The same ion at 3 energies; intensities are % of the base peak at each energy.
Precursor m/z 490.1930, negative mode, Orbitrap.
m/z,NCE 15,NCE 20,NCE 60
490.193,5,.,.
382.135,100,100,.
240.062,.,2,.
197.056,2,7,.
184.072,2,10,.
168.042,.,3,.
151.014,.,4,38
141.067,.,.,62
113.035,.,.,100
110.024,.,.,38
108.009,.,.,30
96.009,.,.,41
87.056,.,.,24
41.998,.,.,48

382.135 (C15H20N5O7-) dominates at low energy and 113.035 (C4H5N2O2-) at high energy.
Adduct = [M-H]-
Fragments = 382.135 C15H20N5O7-; 151.014 C6H3N2O3-; 141.067 C6H9N2O2-; 113.035 C4H5N2O2-; 110.024 C5H4NO2-; 108.009 C5H2NO2-; 96.009 C4H2NO2-; 87.056 C3H7N2O-
Formula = C22H29N5O8
Smiles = CCOC(=O)C=CC(=O)N(CC(N)=O)NC(=O)C(C)NC(=O)C(C)NC(=O)OCc1ccccc1
